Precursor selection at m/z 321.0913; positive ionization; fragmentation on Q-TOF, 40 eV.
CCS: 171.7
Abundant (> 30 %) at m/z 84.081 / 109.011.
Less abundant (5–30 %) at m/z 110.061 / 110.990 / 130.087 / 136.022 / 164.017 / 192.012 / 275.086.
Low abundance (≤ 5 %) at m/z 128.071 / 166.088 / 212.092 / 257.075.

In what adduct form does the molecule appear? [M+H]+. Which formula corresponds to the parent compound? C15H16N2O4S. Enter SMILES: O=C(O)C1CCCCN1C(=O)Cc1coc(-c2cccs2)n1.
